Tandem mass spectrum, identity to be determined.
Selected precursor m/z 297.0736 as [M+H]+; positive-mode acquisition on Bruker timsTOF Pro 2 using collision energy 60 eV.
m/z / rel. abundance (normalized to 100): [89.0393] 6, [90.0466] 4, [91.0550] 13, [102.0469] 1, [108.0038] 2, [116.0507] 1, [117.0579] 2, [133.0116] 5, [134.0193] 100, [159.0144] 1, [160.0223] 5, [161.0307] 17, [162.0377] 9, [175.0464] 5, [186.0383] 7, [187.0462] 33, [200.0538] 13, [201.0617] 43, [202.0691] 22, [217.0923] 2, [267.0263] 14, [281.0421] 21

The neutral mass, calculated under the [M+H]+ assumption, is 297.0736 - 1.0073 = 296.0663 Da.
Taking C13H16N2O2S2 from the 59 candidates at 10 ppm (+3.4 ppm error, RDBE 7).
The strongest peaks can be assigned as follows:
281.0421 C12H13N2O2S2+, loss of CH4
267.0263 C11H11N2O2S2+, loss of C2H6
202.0691 C12H12NS+, loss of CH5NO2S
201.0617 C12H11NS+, loss of CH6NO2S
200.0538 C12H10NS+, loss of CH7NO2S
162.0377 C9H8NS+, loss of C4H9NO2S
161.0307 C9H7NS+, loss of C4H10NO2S
160.0223 C9H6NS+, loss of C4H11NO2S
Everything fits 4-(2-tert-butyl-1,3-thiazol-4-yl)benzene-1-sulfonamide, C13H16N2O2S2, SMILES CC(C)(C)c1nc(-c2ccc(S(N)(=O)=O)cc2)cs1.
